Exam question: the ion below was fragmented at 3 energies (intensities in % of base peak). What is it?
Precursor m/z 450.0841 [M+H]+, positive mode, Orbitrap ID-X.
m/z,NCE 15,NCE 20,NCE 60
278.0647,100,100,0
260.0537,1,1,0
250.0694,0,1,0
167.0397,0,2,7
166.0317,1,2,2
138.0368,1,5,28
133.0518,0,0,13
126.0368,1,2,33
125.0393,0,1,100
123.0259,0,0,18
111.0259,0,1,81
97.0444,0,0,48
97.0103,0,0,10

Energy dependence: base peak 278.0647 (C14H13FNO2S+) at low CE -> 125.0393 (C7H6FO+) at high CE.
Identify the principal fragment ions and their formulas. 278.0647 C14H13FNO2S+; 138.0368 C7H8NS+; 133.0518 C8H7NO+; 126.0368 C6H8NS+; 125.0393 C7H6FO+; 111.0259 C6H7S+; 97.0444 C6H6F+; 97.0103 C5H5S+. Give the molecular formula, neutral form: C21H20FNO5S2. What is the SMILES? COc1ccc(S(=O)(=O)C(CNC(=O)COc2ccccc2F)c2cccs2)cc1.
